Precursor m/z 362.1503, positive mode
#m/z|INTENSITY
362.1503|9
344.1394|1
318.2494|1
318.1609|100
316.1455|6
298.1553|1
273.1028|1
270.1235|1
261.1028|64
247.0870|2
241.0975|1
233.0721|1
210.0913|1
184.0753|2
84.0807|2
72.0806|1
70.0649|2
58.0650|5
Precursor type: [M+H]+
Empirical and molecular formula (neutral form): C18H20FN3O4
DBE: 10
Can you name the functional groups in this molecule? carboxylic acid; tertiary amine; aniline nitrogen; benzene ring; pyridine; piperazine; aryl fluoride
Substance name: Levofloxacin
Candidate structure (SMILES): C1CN(c2c(F)cc3c(=O)c(C(=O)O)cn4c3c2OCC4C)CCN1C
Literature-reported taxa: Streptomyces hygroscopicus
Which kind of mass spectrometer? Orbitrap ID-X
CE: NCE 30%
